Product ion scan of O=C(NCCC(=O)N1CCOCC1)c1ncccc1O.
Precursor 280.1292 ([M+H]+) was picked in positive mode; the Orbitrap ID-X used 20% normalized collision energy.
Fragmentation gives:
55.018 / 6% <C3H3O+>, 88.076 / 6% <C4H10NO+>, 139.050 / 10% <C6H7N2O2+>, 142.086 / 4% <C7H12NO2+>, 151.050 / 17% <C7H7N2O2+>, 159.113 / 2% <C7H15N2O2+>, 193.061 / 100% <C9H9N2O3+>, 280.129 / 13% <C13H18N3O4+>
